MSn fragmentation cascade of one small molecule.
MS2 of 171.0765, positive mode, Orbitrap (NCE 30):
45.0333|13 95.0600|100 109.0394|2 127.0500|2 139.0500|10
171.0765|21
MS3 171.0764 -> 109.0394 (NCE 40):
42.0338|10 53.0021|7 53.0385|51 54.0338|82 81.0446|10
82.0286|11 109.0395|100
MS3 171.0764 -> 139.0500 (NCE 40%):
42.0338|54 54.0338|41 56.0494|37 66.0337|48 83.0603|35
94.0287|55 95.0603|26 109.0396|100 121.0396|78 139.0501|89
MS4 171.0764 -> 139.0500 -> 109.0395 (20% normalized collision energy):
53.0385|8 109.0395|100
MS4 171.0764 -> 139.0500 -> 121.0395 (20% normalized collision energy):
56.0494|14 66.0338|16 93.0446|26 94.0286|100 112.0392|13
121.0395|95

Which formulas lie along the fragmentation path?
C7H11N2O3+ -(C2H6O2)-> C5H5N2O+
C7H11N2O3+ -(CH4O)-> C6H7N2O2+ -(CH2O)-> C5H5N2O+
C7H11N2O3+ -(CH4O)-> C6H7N2O2+ -(H2O)-> C6H5N2O+
Adduct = [M+H]+
Formula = C7H10N2O3
Smiles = COCc1nn(C)cc1C(=O)O
Name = 3-(methoxymethyl)-1-methyl-1H-pyrazole-4-carboxylic acid
